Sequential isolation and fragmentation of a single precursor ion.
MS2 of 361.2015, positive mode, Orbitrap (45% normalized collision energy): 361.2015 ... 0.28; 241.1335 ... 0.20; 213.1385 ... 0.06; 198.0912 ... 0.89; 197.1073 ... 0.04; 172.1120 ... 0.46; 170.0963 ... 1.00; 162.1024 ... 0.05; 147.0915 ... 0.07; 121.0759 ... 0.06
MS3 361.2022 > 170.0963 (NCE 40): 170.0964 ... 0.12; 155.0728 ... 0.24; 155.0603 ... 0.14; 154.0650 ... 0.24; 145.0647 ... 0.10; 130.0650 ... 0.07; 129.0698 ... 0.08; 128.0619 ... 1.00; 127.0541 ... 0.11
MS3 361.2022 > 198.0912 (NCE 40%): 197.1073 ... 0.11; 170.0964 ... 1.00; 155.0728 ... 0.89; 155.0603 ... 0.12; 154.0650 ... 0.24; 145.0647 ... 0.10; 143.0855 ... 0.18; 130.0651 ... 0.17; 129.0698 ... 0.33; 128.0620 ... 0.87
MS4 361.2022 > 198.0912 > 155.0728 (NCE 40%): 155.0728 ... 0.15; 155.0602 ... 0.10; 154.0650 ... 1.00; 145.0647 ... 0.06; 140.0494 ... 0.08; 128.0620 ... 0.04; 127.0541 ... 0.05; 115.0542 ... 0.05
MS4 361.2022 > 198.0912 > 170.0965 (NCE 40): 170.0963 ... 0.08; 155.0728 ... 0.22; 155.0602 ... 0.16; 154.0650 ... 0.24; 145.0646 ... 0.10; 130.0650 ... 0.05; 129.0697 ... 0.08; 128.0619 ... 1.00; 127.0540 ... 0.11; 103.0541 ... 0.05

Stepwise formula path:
C22H25N4O+ -(C10H13N3O)-> C12H12N+
C22H25N4O+ -(C9H13N3)-> C13H12NO+ -(C2H3O)-> C11H9N+
C22H25N4O+ -(C9H13N3)-> C13H12NO+ -(CO)-> C12H12N+
1. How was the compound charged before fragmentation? [M+H]+
2. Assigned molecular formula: C22H24N4O
3. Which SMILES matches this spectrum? Cc1cc(C)c2nc(C)cc(C(=O)N3CCN(c4ccccn4)CC3)c2c1
4. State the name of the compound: 2,6,8-TRIMETHYL-4-[4-(PYRIDIN-2-YL)PIPERAZINE-1-CARBONYL]QUINOLINE
